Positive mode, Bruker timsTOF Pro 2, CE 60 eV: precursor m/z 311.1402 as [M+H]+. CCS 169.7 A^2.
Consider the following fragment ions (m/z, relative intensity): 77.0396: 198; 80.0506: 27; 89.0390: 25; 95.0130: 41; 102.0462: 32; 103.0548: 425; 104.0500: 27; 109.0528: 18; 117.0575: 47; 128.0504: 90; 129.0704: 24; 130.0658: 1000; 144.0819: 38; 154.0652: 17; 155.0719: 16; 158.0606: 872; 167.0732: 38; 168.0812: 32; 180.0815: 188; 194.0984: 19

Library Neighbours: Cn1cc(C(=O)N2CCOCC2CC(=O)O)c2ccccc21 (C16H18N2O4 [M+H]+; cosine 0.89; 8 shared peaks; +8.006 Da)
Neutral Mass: 310.1317
Candidate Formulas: C15H19FN2O4 (+0.1 ppm), C17H23ClO3 (-2.1 ppm), C18H18N2O3 (+3.8 ppm), C13H24F2N2S2 (-6.4 ppm), C13H19ClN6O (+6.6 ppm); 38 CHNOPSFCl formulas within 10 ppm
Formula: C18H18N2O3
Fragments: 158.0606 C10H8NO+; 130.0658 C9H8N+; 128.0504 C9H6N+; 117.0575 C8H7N+; 77.0396 C6H5+
Smiles: c1ccoc1C1CN(C(=O)c2c(C)[nH]c3ccccc23)CCO1
